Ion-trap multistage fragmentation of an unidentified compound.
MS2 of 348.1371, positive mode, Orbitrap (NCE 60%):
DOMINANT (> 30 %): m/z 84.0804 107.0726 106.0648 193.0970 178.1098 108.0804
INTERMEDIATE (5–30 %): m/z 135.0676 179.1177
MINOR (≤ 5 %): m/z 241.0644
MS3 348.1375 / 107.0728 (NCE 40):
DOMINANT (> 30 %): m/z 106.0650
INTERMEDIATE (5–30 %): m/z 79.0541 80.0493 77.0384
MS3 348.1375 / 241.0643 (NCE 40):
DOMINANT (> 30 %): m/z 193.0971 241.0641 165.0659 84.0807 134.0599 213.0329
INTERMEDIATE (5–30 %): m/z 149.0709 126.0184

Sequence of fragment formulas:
C17H22N3O3S+, minus C10H13N2O3S gives C7H9N+
C17H22N3O3S+, minus C7H9N gives C10H13N2O3S+
Adduct	[M+H]+
Formula	C17H21N3O3S
Smiles	CCN1CCCn2cc(S(=O)(=O)Nc3cccc(C)c3)cc2C1=O
Name	2-ETHYL-N-(3-METHYLPHENYL)-1-OXO-1H,2H,3H,4H,5H-PYRROLO[1,2-A][1,4]DIAZEPINE-8-SULFONAMIDE
